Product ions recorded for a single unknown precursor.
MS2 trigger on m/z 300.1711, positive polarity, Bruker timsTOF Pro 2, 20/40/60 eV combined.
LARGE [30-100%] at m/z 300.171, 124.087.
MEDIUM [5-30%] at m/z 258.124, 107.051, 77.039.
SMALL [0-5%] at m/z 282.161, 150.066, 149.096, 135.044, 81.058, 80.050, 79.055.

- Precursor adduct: [M+H]+
- What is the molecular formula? C17H21N3O2
- Please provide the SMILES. Cc1cc(NC(=O)Cc2cccc(OC(C)C)c2)nnc1C
